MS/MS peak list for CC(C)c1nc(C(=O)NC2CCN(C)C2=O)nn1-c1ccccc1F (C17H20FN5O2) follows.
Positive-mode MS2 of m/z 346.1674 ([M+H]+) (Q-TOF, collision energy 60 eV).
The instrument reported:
[83.030/537|95.030/263|98.061/314|107.030/181|123.036/104|135.036/999|231.105/209|232.091/181]
CCS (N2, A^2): 185.8
